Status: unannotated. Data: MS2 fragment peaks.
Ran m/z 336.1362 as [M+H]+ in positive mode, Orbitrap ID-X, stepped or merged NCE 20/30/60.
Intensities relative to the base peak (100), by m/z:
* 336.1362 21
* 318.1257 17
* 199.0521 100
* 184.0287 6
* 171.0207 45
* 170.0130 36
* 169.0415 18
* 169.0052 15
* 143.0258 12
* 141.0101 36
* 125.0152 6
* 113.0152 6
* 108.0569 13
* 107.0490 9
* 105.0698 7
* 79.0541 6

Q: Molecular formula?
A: C18H22ClNO3
Q: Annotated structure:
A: CCOc1c(CNCC(O)c2ccccc2)cc(Cl)cc1OC
